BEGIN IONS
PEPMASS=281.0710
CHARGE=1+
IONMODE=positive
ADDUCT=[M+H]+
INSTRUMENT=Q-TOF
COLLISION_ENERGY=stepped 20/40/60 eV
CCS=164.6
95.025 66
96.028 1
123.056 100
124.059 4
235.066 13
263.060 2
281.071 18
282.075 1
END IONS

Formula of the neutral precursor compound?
C11H12N4O3S
What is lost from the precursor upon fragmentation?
CH2O2 (formic acid (or H2O + CO)) to 235.066
Report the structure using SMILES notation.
CCn1cc(C(=O)Nc2nc(CC(=O)O)cs2)cn1
